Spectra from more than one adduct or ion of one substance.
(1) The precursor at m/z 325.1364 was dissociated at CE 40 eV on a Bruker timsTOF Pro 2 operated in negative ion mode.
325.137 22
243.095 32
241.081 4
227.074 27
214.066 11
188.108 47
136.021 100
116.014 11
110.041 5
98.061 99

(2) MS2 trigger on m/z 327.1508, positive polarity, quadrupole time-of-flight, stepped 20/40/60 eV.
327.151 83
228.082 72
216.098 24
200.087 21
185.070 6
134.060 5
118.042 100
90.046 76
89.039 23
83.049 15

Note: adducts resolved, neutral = 326.1437 from 325.1364 as [M-H]-; 326.1435 from 327.1508 as [M+H]+.
FORMULA	C19H19FN2O2
FRAGMENTS	from the [M+H]+ precursor, 228.082 C14H11FNO+, 200.087 C13H11FN+, 118.042 C8H6O+, 90.046 C7H6+, 89.039 C7H5+
SMILES	CC1CC1C(=O)NCc1ccc(C(=O)Nc2ccc(F)cc2)cc1
